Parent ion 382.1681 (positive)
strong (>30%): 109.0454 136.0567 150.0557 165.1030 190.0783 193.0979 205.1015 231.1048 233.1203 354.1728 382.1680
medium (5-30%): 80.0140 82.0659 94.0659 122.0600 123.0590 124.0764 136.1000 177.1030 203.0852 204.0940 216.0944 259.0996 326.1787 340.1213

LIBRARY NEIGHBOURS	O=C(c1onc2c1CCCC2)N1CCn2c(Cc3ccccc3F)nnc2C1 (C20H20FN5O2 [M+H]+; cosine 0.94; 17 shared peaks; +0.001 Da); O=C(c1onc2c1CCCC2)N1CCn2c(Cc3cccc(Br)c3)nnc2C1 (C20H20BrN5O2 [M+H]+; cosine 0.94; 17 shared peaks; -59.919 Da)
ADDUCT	[M+H]+
FORMULA	C20H20FN5O2
FRAGMENTS	233.1203 C12H14FN4+, 231.1048 C12H12FN4+, 193.0979 C10H13N2O2+, 190.0783 C10H9FN3+, 150.0557 C8H8NO2+
RDBE	13
GROUPS	amide, benzene ring, aryl fluoride
SMILES	O=C(c1onc2c1CCCC2)N1CCn2c(Cc3cccc(F)c3)nnc2C1
INSTRUMENT	Bruker timsTOF Pro 2
COLLISION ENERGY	40 eV
CCS	198.2
